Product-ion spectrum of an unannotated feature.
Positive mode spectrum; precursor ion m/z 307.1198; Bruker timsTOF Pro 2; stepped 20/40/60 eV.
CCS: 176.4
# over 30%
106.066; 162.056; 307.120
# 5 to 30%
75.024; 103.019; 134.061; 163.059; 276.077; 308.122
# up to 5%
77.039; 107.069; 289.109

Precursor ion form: [M+H]+
Theoretical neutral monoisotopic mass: 306.1117
Parent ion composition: C17H15N4O2+
Peak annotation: 162.056 C9H8NO2+; 134.061 C8H8NO+; 106.066 C7H8N+
Which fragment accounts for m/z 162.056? C9H8NO2+
Proposed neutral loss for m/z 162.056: C8H7N3
Motif-indicating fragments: 77.039 = phenyl
Neutral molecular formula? C17H14N4O2
What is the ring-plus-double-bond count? 13
Functional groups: amide; benzene ring
Name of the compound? N1-methyl-N3-(quinoxalin-2-yl)benzene-1,3-dicarboxamide
Q: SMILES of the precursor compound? c1c(C(=O)NC)cccc1C(=O)Nc1cnc2ccccc2n1
